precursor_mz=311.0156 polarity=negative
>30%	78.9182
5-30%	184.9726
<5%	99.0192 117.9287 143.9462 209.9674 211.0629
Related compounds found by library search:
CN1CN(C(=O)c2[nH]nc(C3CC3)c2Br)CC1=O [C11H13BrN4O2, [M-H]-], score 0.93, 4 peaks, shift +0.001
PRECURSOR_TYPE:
[M-H]-
Write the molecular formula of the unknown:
C11H13BrN4O2
Formula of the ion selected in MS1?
C11H12BrN4O2-
Marker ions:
78.9182 = bromide
SMILES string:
O=C1CN(C(=O)c2[nH]nc(C3CC3)c2Br)CCN1
Which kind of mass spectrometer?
Bruker timsTOF Pro 2
Energy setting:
60 eV
Collision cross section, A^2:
163.6
